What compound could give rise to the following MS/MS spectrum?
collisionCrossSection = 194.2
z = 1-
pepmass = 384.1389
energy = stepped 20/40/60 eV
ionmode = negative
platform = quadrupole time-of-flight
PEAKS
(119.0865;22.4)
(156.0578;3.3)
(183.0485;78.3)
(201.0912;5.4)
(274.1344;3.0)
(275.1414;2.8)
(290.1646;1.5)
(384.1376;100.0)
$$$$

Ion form [M-H]-; neutral M computed as 384.1389 + 1.0073 = 385.1462.
Taking C20H23N3O3S from the 101 candidates at 10 ppm (+0.4 ppm error, RDBE 11).
Candidate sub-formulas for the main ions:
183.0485 C9H11O2S-, loss of C11H11N3O
156.0578 C9H6N3-, loss of C11H16O3S
119.0865 C9H11-, loss of C11H11N3O3S
Conclusion: 2,4,6-trimethyl-N-[2-(oxolan-2-yl)-1H-1,3-benzodiazol-5-yl]benzene-1-sulfonamide, C20H23N3O3S, Cc1cc(C)c(S(=O)(=O)Nc2ccc3[nH]c(C4CCCO4)nc3c2)c(C)c1.
